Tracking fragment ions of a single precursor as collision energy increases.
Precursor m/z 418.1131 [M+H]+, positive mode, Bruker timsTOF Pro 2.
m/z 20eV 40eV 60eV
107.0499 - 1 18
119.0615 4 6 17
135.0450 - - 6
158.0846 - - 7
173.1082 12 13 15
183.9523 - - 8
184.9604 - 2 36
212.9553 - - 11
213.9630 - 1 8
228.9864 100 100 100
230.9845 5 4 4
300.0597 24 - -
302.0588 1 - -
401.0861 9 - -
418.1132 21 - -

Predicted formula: C20H24BrN3O2. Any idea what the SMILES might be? c1ccc2nc(C(NCc3cc(OC)c(OC)cc3Br)C(C)C)[nH]c2c1.
